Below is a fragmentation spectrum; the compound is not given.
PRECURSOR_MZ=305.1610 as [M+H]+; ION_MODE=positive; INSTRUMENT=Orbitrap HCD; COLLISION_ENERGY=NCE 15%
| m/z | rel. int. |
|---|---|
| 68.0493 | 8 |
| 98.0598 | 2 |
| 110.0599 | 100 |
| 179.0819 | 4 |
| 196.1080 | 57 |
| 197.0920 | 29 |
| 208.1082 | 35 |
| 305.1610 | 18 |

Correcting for [M+H]+, the parent compound comes out at 305.1610 - 1.0073 = 304.1537 Da.
Q: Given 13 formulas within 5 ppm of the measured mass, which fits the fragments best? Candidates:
C15H20N4O3 +0.6 ppm, 100%
C10H21ClN8O +3.4 ppm, 100%
C9H21N8O2P +4.0 ppm, 100%
Fragment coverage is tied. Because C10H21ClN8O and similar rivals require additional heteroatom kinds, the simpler C15H20N4O3 is chosen (+0.6 ppm; RDBE 8).
Observed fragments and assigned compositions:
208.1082 C10H14N3O2+, loss of C5H7NO
196.1080 C9H14N3O2+, loss of C6H7NO
179.0819 C9H11N2O2+, loss of C6H10N2O
110.0599 C6H8NO+, loss of C9H13N3O2
68.0493 C4H6N+, loss of C11H15N3O3
Putative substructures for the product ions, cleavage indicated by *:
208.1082 *CNC(=O)c1n[nH]c2c1CC(C)OC2C
196.1080 *NC(=O)c1n[nH]c2c1CC(C)OC2C
179.0819 *C(=O)c1n[nH]c2c1CC(C)OC2C
110.0599 *Cc1c(C)noc1C
Hence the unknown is Cc1noc(C)c1CNC(=O)c1n[nH]c2c1CC(C)OC2C, corresponding to C15H20N4O3.
